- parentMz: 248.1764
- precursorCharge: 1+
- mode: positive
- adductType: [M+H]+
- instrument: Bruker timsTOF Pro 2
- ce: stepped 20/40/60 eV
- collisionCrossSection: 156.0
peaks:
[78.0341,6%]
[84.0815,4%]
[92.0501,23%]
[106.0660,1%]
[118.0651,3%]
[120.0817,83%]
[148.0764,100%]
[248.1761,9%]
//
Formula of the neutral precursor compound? C14H21N3O
Candidate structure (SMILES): NC1CCCN(C(=O)CCCc2ccccn2)C1
